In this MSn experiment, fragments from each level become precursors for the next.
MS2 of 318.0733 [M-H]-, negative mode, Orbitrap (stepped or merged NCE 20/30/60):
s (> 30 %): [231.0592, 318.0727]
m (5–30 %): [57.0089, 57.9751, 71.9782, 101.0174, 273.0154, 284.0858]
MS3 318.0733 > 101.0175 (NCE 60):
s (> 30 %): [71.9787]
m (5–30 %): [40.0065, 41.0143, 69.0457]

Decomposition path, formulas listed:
C15H16N3OS2- -(C12H11NOS)-> C3H5N2S-
{"formula": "C15H17N3OS2", "smiles": "CCNC(=S)NNC(=O)c1csc(C)c1-c1ccccc1"}
